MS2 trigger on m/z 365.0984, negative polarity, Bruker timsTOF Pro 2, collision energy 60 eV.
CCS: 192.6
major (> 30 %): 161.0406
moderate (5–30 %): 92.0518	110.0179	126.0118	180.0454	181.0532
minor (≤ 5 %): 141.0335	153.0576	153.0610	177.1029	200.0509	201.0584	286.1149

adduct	[M-H]-
neutral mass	366.1050
formula	C17H19FN2O4S
fragments	110.0179 C6H3FO-
smiles	COc1ccc(S(=O)(=O)Nc2ccc(C(=O)NC(C)C)cc2)c(F)c1
